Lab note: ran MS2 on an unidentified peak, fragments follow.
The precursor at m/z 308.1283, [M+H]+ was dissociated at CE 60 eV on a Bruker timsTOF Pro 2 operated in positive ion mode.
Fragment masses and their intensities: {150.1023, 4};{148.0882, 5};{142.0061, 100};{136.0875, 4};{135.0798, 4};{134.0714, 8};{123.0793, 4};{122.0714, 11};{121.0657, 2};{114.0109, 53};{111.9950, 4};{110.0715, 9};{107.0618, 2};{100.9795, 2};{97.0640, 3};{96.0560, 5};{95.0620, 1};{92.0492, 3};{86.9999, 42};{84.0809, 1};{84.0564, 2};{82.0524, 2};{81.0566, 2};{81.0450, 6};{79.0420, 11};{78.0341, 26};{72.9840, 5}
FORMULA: C14H18ClN5O
SMILES: Clc1cc(C(=O)N2CCCCC2c2n[nH]c(C)n2)n(C)c1
